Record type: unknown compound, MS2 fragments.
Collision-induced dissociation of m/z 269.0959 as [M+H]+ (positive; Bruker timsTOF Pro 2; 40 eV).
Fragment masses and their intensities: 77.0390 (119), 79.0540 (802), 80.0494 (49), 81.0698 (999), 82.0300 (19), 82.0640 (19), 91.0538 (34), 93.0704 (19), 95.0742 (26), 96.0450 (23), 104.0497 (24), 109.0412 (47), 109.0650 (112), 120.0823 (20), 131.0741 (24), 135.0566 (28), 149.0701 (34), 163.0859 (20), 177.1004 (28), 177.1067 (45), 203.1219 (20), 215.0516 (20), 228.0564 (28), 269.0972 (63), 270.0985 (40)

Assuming [M+H]+, what neutral mass results? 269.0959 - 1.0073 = 268.0886 Da.
Formula: C12H16N2O3S, +1.7 ppm, RDBE 6 (one of 28 candidates at 10 ppm).
Fragments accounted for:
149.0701 C8H9N2O+, loss of C4H8O2S
109.0412 C5H5N2O+, loss of C7H12O2S
81.0698 C6H9+, loss of C6H8N2O3S
79.0540 C6H7+, loss of C6H10N2O3S
Identity: 3-(5-{[1,1'-bi(cyclopropane)]-2-yl}-1,2,4-oxadiazol-3-yl)-1lambda6-thiolane-1,1-dione, C12H16N2O3S, structure O=S1(=O)CCC(c2noc(C3CC3C3CC3)n2)C1.
